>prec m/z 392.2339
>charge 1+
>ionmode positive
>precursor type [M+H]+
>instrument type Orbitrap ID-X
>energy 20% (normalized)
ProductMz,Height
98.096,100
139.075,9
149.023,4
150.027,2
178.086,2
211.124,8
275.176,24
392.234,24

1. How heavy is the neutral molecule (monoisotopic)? 391.2260
2. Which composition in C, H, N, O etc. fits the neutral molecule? C24H29N3O2
3. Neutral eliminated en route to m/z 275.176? C8H7N
4. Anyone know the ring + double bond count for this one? 12
5. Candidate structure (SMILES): COc1ccc(C(CNC(=O)C2CCCCN2C)c2c[nH]c3ccccc23)cc1
